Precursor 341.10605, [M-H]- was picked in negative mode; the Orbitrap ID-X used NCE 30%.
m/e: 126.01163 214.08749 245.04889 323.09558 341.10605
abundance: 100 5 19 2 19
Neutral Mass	342.1135
Formula	C19H19ClN2O2
Fragments	245.04889 C13H10ClN2O-, 214.08749 C13H12NO2-, 126.01163 C6H5ClN-
Smiles	O=C(Nc1ccc(Cl)cc1)c1ccccc1NC(=O)C1CCCC1
